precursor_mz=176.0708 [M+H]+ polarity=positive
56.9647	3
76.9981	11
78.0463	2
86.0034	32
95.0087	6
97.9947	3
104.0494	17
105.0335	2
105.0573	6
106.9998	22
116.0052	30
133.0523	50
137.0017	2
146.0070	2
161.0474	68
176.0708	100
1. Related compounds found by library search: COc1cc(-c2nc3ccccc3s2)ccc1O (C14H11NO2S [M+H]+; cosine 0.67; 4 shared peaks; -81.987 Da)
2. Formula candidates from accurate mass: C10H9NO2 (+1.1 ppm)
3. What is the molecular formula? C10H9NO2
4. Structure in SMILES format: COc1c[nH]c(=O)c2ccccc12
5. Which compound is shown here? 4-methoxy-2h-isoquinolin-1-one
6. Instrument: Orbitrap ID-X
7. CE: merged NCE 20/45/60
